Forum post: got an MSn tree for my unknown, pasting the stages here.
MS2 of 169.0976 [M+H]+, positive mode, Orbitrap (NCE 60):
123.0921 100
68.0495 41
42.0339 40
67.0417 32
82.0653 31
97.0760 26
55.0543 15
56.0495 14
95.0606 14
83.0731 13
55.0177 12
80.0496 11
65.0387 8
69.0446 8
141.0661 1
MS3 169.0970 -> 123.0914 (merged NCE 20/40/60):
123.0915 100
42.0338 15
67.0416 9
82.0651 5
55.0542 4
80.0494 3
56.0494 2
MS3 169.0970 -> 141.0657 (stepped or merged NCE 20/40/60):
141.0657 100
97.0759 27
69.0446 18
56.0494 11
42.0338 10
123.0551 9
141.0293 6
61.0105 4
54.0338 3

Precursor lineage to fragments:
C8H13N2O2+ -(CH2O2)-> C7H11N2+
C8H13N2O2+ -(C2H4)-> C6H9N2O2+
- Formula: C8H12N2O2
- Exam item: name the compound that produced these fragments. 2-(3,5-dimethyl-1H-pyrazol-4-yl)propanoic acid
- Canonical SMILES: Cc1n[nH]c(C)c1C(C)C(=O)O
